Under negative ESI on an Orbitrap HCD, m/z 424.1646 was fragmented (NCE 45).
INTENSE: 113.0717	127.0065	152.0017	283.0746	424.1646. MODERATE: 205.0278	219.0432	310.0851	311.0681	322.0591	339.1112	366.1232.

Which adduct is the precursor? [M-H]-. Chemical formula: C21H24ClN7O. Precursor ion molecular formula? C21H23ClN7O-. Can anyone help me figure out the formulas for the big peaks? 366.1232 C18H17ClN7-; 339.1112 C17H16ClN6-; 322.0591 C15H9ClN7-; 205.0278 C9H6ClN4-; 127.0065 C5H4ClN2-. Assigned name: Vps34-IN-1. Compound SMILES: CC(C)(O)CNc1ncc(-c2ccnc(Nc3ccnc(Cl)c3)n2)c(CC2CC2)n1.
